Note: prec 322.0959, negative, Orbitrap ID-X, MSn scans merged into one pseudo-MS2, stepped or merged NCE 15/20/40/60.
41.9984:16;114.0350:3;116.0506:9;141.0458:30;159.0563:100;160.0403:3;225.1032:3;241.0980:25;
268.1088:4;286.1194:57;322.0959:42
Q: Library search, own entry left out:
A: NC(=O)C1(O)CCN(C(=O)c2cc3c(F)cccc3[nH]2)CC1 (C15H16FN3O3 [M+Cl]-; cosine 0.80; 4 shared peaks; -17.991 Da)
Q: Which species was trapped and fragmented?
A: [M+Cl]-
Q: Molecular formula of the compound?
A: C15H17N3O3
Q: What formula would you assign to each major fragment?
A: 286.1194 C15H16N3O3-, 268.1088 C15H14N3O2-, 241.0980 C14H13N2O2-, 159.0563 C9H7N2O-, 141.0458 C9H5N2-, 116.0506 C8H6N-, 114.0350 C8H4N-, 41.9984 CNO-
Q: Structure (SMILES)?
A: NC(=O)C1(O)CCN(C(=O)c2cccc3cc[nH]c23)CC1
